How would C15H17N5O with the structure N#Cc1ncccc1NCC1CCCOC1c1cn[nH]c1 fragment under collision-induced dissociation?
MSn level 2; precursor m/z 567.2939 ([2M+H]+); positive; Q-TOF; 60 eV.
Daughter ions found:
# Ion m/z,Relative,annotation
81.0453,3,C4H5N2+
105.0456,4,C6H5N2+
107.0610,3,C6H7N2+
132.0563,39,C7H6N3+
135.0926,9,C8H11N2+
153.1032,100,C8H13N2O+
Ion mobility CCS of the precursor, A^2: 239.1
